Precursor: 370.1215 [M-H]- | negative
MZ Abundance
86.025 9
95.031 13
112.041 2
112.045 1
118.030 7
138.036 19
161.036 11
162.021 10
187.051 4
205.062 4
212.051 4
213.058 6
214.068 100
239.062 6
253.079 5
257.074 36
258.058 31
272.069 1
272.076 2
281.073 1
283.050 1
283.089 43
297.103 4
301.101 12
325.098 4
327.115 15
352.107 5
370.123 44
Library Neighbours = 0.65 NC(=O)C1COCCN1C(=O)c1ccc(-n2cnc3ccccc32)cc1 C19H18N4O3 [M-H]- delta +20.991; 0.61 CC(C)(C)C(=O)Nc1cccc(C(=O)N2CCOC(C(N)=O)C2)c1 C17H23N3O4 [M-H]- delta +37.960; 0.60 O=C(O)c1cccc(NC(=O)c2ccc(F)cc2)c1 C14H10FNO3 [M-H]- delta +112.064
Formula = C19H18FN3O4
Fragments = 327.115 C18H16FN2O3-; 301.101 C16H14FN2O3-; 283.089 C16H12FN2O2-; 257.074 C14H10FN2O2-; 214.068 C13H9FNO-; 161.036 C8H5N2O2-; 138.036 C7H5FNO-; 95.031 C6H4F-
Neutral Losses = CHNO (isocyanic acid) to 327.115
Smiles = NC(=O)C1CN(C(=O)c2cccc(NC(=O)c3ccc(F)cc3)c2)CCO1
Instrument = Bruker timsTOF Pro 2
Collision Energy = 40 eV
Ccs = 185.4
